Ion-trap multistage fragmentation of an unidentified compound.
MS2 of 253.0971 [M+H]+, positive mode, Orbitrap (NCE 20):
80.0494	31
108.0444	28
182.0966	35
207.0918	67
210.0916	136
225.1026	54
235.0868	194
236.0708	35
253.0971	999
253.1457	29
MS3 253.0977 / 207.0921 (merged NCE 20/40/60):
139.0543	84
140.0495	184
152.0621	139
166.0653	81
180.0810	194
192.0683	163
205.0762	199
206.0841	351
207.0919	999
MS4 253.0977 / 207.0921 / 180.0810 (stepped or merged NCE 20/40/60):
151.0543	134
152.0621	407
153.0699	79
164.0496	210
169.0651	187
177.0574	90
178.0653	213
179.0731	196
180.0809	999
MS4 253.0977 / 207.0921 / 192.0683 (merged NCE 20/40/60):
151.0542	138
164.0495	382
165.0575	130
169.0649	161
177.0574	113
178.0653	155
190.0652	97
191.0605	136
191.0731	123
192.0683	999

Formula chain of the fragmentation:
C15H13N2O2+, minus CH2O2 gives C14H11N2+, minus CHN gives C13H10N+
C15H13N2O2+, minus CH2O2 gives C14H11N2+, minus CH3 gives C13H8N2+
1. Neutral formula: C15H12N2O2
2. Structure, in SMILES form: Cn1cccc1C=C1C(=O)NC(=O)c2ccccc21
